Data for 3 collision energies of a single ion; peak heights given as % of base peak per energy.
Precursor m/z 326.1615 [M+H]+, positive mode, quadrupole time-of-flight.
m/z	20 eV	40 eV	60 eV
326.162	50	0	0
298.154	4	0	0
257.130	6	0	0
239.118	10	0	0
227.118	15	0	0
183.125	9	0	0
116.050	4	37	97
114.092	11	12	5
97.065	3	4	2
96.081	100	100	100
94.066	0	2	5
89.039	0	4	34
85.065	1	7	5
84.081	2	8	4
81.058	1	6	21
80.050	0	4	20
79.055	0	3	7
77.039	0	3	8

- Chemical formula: C17H19N5O2
- Best-matching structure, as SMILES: N#Cc1ccc(CC(=O)N2CCCC(O)(Cn3ccnn3)C2)cc1
- Which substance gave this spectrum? 4-(2-{3-hydroxy-3-[(1H-1,2,3-triazol-1-yl)methyl]piperidin-1-yl}-2-oxoethyl)benzonitrile
